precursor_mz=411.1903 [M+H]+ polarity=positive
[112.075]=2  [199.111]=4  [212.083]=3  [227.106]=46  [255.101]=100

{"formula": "C23H26N2O5", "fragments": "255.101 C16H15O3+, 227.106 C15H15O2+, 199.111 C14H15O+", "groups": "amide; benzene ring; piperidine; furan", "smiles": "Cc1oc2c(C)c3oc(=O)c(CC(=O)N4CCC(C(N)=O)CC4)c(C)c3cc2c1C", "name": "1-[(2,3,5,9-tetramethyl-7-oxo-7H-furo[3,2-g]chromen-6-yl)acetyl]piperidine-4-carboxamide", "instrument": "Orbitrap ID-X", "collision_energy": "60% (normalized)"}
